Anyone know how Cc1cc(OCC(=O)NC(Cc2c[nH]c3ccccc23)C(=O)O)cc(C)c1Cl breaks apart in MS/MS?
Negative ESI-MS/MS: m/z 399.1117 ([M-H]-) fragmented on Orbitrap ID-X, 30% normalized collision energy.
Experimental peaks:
peak_list = [(399.110, 31, "C21H20ClN2O4-"), (270.052, 66, "C12H13ClNO4-"), (243.076, 140, "C13H11N2O3-"), (212.047, 168, "C10H11ClNO2-"), (203.081, 136, "C11H11N2O2-"), (168.057, 48, "C9H11ClN-"), (157.076, 45, "C10H9N2-"), (155.026, 999), (116.050, 53, "C8H6N-"), (114.019, 638, "C4H4NO3-"), (72.008, 31, "C2H2NO2-"), (41.998, 52, "CNO-")]
